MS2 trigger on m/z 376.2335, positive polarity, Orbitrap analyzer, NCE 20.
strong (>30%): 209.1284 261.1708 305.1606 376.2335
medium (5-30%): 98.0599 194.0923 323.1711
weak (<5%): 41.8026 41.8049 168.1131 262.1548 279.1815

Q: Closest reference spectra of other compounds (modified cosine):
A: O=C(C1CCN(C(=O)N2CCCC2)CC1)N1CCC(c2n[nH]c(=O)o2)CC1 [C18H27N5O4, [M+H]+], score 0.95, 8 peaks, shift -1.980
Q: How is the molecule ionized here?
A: [M+H]+
Q: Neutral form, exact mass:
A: 375.2270
Q: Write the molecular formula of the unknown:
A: C19H29N5O3
Q: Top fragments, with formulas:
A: 305.1606 C15H21N4O3+, 262.1548 C14H20N3O2+, 261.1708 C14H21N4O+, 209.1284 C11H17N2O2+, 194.0923 C9H12N3O2+, 98.0599 C5H8NO+
Q: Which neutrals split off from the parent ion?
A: C4H9N (pyrrolidine) to 305.1606
Q: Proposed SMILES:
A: C1CN(C(=O)N2CCCC2)CCC1C(=O)N1CCC(c2nc(C)no2)CC1
